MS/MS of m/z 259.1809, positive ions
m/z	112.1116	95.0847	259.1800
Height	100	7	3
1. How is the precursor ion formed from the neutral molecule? [M+H-H2O]+
2. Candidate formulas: C16H24N2O2 (+1.5 ppm), C13H25FN2O3 (-2.7 ppm), C11H25ClN6 (+4.6 ppm); 7 CHNOPSFCl formulas within 10 ppm
3. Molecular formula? C16H24N2O2
4. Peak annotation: 112.1116 C7H14N+, 95.0847 C7H11+
5. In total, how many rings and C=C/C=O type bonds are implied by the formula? 6
6. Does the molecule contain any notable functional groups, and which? alcohol, urea, benzene ring
7. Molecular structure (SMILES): CCC1(CNC(=O)NCc2cccc(CO)c2)CCC1
8. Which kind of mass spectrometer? Bruker timsTOF Pro 2
9. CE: 20 eV
10. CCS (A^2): 168.8
